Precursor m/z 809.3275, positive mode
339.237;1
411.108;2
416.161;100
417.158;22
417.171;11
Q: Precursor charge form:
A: [2M+Na]+
Q: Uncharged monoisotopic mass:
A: 393.1689
Q: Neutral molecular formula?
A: C22H23N3O4
Q: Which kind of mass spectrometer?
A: Bruker timsTOF Pro 2
Q: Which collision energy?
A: 20 eV
Q: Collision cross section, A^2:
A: 285.8
